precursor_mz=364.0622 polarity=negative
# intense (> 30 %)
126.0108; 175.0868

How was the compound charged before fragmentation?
[M+Cl]-
Formula:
C17H16ClN3O2
In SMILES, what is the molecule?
O=C(Nc1ccc(Cl)cc1)Nc1ccc(N2CCCC2=O)cc1
Which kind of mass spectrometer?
Orbitrap ID-X
Which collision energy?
60% (normalized)
